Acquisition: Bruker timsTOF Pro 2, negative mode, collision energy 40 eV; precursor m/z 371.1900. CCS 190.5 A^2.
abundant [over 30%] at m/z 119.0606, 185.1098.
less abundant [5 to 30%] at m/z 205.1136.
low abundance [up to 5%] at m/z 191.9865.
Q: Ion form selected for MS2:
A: [M+HCOO]-
Q: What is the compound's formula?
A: C16H24F2N4O
Q: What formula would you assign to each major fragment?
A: 185.1098 C9H14FN2O-, 119.0606 C7H7N2-
Q: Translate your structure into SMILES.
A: O=C(NCCC1CCC(F)(F)CC1)NC1CCc2cn[nH]c2C1
